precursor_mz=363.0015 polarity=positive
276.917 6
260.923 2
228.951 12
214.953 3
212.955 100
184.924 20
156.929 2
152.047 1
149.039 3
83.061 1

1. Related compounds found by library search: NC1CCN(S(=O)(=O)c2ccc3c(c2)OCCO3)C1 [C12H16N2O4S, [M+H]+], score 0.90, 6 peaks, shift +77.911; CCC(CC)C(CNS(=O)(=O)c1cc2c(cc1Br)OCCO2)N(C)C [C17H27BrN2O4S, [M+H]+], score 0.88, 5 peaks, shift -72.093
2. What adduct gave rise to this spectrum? [M+H]+
3. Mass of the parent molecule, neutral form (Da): 361.9936
4. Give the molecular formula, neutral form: C12H15BrN2O4S
5. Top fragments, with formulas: 276.917 C8H6BrO4S+; 212.955 C8H6BrO2+; 184.924 C6H2BrO2+
6. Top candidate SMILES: NC1CCN(S(=O)(=O)c2cc3c(cc2Br)OCCO3)C1
7. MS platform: Bruker timsTOF Pro 2
8. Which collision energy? 40 eV
9. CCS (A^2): 173.2
